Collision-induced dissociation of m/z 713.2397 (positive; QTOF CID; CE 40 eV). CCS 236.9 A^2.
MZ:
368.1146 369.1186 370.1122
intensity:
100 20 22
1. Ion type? [2M+Na]+
2. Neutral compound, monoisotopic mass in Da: 345.1244
3. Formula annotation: C18H20ClN3O2
4. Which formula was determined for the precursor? C36H40Cl2N6NaO4+
